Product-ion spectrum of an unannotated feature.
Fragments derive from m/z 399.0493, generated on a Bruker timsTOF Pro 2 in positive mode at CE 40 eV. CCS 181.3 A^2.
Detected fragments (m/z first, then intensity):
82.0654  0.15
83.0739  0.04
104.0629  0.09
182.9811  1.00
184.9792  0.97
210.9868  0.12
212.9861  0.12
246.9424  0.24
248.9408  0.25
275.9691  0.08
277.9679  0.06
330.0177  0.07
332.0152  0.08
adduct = [M+H]+
neutral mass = 398.0412
precursor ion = C15H20BrN4O2S+
formula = C15H19BrN4O2S
rdbe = 8
groups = sulfonamide, benzene ring, piperidine, aryl bromide
name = 1-(4-bromo-2,6-dimethylbenzenesulfonyl)-3-(1H-1,2,4-triazol-1-yl)piperidine
smiles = Cc1cc(Br)cc(C)c1S(=O)(=O)N1CCCC(n2cncn2)C1
